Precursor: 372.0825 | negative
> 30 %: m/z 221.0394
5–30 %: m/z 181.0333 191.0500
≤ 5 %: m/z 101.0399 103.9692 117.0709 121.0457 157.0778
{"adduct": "[M-H]-", "neutral_mass": "373.0896", "formula": "C18H16FN3O3S", "smiles": "Cc1ccc(F)cc1-c1nnc(NS(=O)(=O)c2ccc3c(c2)CCC3)o1", "instrument": "Bruker timsTOF Pro 2", "collision_energy": "40 eV", "ccs": "188.6"}
